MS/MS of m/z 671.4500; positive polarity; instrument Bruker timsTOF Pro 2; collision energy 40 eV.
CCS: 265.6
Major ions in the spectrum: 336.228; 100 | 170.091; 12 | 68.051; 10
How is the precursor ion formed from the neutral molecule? [2M+H]+. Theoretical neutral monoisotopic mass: 335.2209. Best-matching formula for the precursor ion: C36H59N6O6+. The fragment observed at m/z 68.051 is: C4H6N+. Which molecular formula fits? C18H29N3O3. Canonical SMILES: CCCCC1CCC(C(=O)N2CC(O)CC2c2nnc(C)o2)CC1. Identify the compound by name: (3R,5R)-1-(4-butylcyclohexanecarbonyl)-5-(5-methyl-1,3,4-oxadiazol-2-yl)pyrrolidin-3-ol.
